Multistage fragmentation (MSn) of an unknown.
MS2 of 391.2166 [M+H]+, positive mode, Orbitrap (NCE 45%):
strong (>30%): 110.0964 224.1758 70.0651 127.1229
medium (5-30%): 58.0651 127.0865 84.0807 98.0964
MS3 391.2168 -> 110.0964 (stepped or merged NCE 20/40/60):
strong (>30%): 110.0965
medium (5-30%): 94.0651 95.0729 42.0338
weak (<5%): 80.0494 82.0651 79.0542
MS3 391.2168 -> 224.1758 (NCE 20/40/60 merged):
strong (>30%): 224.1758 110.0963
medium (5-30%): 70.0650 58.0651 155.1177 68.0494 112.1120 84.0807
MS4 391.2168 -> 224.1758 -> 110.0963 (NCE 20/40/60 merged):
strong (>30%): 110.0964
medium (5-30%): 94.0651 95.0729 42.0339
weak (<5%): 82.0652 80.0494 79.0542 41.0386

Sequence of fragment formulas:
C20H31N4O2S+ -(C13H19N3O2S)-> C7H12N+
C20H31N4O2S+ -(C8H9NOS)-> C12H22N3O+ -(C5H10N2O)-> C7H12N+
FORMULA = C20H30N4O2S
NAME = N-{[1-(2-oxo-2-{4H,5H,6H,7H-thieno[3,2-c]pyridin-5-yl}ethyl)piperidin-3-yl]methyl}pyrrolidine-2-carboxamide
SMILES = O=C(NCC1CCCN(CC(=O)N2CCc3sccc3C2)C1)C1CCCN1
